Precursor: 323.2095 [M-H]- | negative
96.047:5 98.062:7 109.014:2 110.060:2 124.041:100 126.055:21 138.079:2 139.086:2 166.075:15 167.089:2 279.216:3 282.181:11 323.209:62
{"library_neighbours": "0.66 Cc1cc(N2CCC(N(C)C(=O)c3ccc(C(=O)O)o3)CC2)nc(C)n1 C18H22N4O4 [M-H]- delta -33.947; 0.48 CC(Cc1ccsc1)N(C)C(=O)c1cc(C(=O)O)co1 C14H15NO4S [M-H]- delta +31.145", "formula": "C16H28N4O3", "neutral_losses": "C2H3N (acetonitrile) to 282.181", "smiles": "CC1C(N(C)CCO)CCN1C(=O)Nc1c(C)noc1C(C)C", "instrument": "Bruker timsTOF Pro 2", "collision_energy": "stepped 20/40/60 eV", "ccs": "187.7"}
